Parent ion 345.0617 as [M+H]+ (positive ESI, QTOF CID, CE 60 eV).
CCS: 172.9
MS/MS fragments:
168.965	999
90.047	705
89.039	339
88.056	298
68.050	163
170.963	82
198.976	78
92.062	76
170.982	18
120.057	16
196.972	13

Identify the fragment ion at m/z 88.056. C4H7FN+
Proposed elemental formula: C14H18BrFN2O2
Note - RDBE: 6
Functional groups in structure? amide; methoxy; secondary amine; benzene ring; pyrrolidine; aryl bromide
Give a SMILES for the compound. COc1ccc(Br)cc1CN(C)C(=O)C1CC(F)CN1
